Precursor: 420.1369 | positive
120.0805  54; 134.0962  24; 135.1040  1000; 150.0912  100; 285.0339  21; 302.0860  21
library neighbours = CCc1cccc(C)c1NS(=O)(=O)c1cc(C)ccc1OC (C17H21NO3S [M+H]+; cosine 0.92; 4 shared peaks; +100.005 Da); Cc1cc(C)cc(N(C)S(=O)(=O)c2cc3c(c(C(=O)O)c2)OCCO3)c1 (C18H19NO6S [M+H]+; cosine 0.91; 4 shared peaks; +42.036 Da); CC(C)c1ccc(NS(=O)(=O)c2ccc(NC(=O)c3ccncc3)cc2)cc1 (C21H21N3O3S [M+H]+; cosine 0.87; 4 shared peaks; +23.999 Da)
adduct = [M+H]+
candidate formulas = C22H23ClFNO4 (-0.8 ppm), C23H21N3O3S (-1.8 ppm), C14H28F2N3O3PS2 (+4.4 ppm); 93 CHNOPSFCl formulas within 5 ppm
formula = C23H21N3O3S
fragments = 135.1040 C9H13N+, 120.0805 C8H10N+
name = N-(2-ETHYLPHENYL)-N-METHYL-2-(3-PHENYL-1,2,4-OXADIAZOL-5-YL)BENZENE-1-SULFONAMIDE
smiles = CCc1ccccc1N(C)S(=O)(=O)c1ccccc1-c1nc(-c2ccccc2)no1
instrument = Orbitrap ID-X
collision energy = 30% (normalized)
